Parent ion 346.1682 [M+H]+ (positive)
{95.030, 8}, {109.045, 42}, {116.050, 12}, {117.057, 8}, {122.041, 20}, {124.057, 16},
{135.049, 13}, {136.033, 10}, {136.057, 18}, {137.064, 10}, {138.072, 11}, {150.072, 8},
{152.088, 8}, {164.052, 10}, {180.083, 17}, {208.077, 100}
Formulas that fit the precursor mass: C14H21F2N5O3 (-0.9 ppm), C9H27N7O3S2 (-2.2 ppm), C17H20FN5O2 (+2.4 ppm), C13H29Cl2N3O3 (+6.7 ppm); 49 CHNOPSFCl formulas within 10 ppm. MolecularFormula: C17H20FN5O2. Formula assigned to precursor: C17H21FN5O2+. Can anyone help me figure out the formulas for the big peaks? 208.077 C11H11FNO2+; 180.083 C10H11FNO+; 138.072 C8H9FN+; 136.057 C8H7FN+; 135.049 C8H6FN+; 124.057 C7H7FN+; 122.041 C7H5FN+; 109.045 C7H6F+. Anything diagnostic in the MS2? 109.045 = fluorobenzyl. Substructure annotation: amide; aniline nitrogen; benzene ring; morpholine; aryl fluoride. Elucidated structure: O=C(NCc1nc(C2CC2)n[nH]1)c1ccc(N2CCOCC2)c(F)c1. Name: N-[(3-cyclopropyl-1H-1,2,4-triazol-5-yl)methyl]-3-fluoro-4-(morpholin-4-yl)benzamide. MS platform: Bruker timsTOF Pro 2. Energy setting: 60 eV. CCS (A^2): 190.9.
